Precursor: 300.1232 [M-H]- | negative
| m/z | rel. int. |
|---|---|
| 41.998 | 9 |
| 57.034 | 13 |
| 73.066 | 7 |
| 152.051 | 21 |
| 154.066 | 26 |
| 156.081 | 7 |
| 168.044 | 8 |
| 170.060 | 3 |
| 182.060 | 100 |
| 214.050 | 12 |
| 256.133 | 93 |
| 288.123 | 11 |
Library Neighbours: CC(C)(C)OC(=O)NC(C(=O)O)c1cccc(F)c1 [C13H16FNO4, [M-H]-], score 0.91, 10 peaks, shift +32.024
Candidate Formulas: C15H21F2NOS (-2.4 ppm), C7H21Cl2N9 (+2.6 ppm), C17H19NO4 (-3.1 ppm), C10H24FN3O2S2 (+3.6 ppm), C9H21ClFN5O3 (-4.0 ppm); 15 CHNOPSFCl formulas within 5 ppm
Formula: C17H19NO4
Fragments: 256.133 C16H18NO2-; 182.060 C12H8NO-; 154.066 C11H8N-
Smiles: CC(C)(C)OC(=O)NC(C(=O)O)c1ccc2ccccc2c1
Instrument: Orbitrap ID-X
Collision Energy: merged NCE 15/20/60
